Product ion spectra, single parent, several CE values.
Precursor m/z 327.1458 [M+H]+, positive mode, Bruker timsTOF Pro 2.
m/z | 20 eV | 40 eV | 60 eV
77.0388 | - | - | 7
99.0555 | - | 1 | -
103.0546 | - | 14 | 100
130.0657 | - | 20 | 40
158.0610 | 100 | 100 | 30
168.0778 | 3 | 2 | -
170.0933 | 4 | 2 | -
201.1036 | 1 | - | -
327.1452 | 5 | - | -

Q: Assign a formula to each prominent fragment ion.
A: 158.0610 C10H8NO+; 130.0657 C9H8N+
Q: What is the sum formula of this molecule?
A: C17H18N4O3
Q: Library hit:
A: 6-methyl-2-[2-(5-methyl-1,3,4-oxadiazol-2-yl)morpholine-4-carbonyl]-1H-indole
Q: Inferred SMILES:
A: [nH]1c(C(=O)N2CCOC(c3nnc(C)o3)C2)cc2ccc(C)cc12
